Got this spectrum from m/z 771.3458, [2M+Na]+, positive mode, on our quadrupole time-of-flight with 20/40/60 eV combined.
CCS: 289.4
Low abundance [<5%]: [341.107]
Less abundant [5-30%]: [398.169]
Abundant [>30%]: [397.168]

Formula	C19H26N4O2S
Groups	amide, lactam, thiophene, pyrazole
Smiles	Cc1cc(C(=O)NCC2CC(=O)N(C(C)(C)C)C2c2cnn(C)c2)cs1
